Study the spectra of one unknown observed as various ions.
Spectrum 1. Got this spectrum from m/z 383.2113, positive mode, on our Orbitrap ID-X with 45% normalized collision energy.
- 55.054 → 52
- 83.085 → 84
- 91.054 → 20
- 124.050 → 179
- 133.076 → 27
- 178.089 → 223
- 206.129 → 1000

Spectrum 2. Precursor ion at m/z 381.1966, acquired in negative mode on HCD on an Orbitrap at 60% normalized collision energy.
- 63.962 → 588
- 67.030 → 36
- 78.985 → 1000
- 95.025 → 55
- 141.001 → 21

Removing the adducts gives 382.2040 from 383.2113 as [M+H]+; 382.2039 from 381.1966 as [M-H]-.
- Formula: C18H30N4O3S
- Major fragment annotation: from the [M-H]- precursor, 78.985 CH3O2S-; 67.030 C3H3N2-; 63.962 O2S-
- SMILES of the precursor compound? Cn1cc(NC(=O)N2CCCC(CS(C)(=O)=O)C2)c(C2CCCCC2)n1
